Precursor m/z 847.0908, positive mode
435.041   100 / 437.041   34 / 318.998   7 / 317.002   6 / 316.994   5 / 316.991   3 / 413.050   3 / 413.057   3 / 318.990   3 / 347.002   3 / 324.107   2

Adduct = [2M+Na]+
Formula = C17H17ClN2O6S
Instrument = Bruker timsTOF Pro 2
Collision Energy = 40 eV
Ccs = 277.6
